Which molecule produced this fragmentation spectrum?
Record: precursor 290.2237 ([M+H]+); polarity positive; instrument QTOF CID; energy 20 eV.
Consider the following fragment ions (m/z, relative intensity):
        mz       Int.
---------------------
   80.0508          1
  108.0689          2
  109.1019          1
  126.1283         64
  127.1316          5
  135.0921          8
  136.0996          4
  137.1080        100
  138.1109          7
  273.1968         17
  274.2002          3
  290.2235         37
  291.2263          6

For [M+H]+ the neutral molecule weighs 290.2237 - 1.0073 = 289.2164.
Got 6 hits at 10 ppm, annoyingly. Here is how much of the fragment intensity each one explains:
C14H28FN3O2 -0.5 ppm, 38%
C17H27N3O +3.5 ppm, 90%
C10H24FN9 +8.8 ppm, 86%
Final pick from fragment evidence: C17H27N3O, at +3.5 ppm, RDBE 6.
Fragment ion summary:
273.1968 C17H25N2O+, loss of ammonia (H3N)
137.1080 C8H13N2+, loss of C9H15NO
136.0996 C8H12N2+, loss of C9H16NO
135.0921 C8H11N2+, loss of C9H17NO
126.1283 C8H16N+, loss of C9H12N2O
The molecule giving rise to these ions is C1CCCC(CC(N)C(=O)N(CC)Cc2ccncc2)C1 (C17H27N3O).
